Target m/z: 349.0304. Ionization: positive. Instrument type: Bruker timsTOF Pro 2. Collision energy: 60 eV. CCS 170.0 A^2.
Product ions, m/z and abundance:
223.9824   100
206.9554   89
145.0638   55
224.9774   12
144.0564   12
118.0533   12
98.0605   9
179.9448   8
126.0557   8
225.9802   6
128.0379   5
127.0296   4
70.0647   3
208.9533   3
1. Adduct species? [M+H]+
2. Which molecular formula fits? C14H13BrN4O2
3. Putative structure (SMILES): O=C1CC(C(=O)Nc2ccc3cc(Br)cnc3n2)CCN1
4. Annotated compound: N-(6-bromo-1,8-naphthyridin-2-yl)-2-oxopiperidine-4-carboxamide
